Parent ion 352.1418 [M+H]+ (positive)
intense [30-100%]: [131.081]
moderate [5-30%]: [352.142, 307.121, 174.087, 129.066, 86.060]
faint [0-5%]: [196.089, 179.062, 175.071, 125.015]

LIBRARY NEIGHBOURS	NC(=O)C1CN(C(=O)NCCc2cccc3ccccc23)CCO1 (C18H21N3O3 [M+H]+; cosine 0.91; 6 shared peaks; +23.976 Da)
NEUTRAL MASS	351.1350
CANDIDATE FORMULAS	C13H26ClF3NO2P (+1.0 ppm), C17H22ClN3O3 (-1.3 ppm), C11H25F3N3O2PS (-3.4 ppm), C17H25Cl2F2N (+3.7 ppm), C12H25ClF3N3OS (-3.9 ppm); 31 CHNOPSFCl formulas within 5 ppm
FORMULA	C17H22ClN3O3
NEUTRAL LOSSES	CH3NO (formamide (or NH3 + CO)) to 307.121
SMILES	NC(=O)C1CN(C(=O)NCC2(c3ccc(Cl)cc3)CCC2)CCO1
INSTRUMENT	Orbitrap ID-X
COLLISION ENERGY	20% (normalized)
